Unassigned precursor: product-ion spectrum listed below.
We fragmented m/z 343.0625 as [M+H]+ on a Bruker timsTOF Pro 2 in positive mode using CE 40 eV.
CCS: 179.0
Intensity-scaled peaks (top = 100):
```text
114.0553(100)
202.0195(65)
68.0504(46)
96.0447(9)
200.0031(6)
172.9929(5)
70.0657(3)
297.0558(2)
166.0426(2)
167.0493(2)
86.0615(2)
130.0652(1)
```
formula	C15H16Cl2N2O3
smiles	O=C(O)C1CCC(C(=O)N2CCc3c(ccc(Cl)c3Cl)C2)N1
